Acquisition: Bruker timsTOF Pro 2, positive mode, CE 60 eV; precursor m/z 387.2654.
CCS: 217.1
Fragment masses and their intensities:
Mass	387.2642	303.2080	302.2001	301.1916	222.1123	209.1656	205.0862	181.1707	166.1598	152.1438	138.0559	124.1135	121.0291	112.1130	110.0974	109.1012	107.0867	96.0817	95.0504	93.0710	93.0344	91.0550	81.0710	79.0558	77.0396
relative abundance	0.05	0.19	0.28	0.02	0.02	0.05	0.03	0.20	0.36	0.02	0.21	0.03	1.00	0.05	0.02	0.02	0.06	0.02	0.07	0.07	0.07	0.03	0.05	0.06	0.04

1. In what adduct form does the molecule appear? [M+H]+
2. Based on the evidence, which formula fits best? C23H34N2O3
3. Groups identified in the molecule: amide, tertiary amine, benzene ring, piperidine
4. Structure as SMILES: CN1CCC2(CCC(NC(=O)c3ccc(OC4CCOCC4)cc3)CC2)CC1
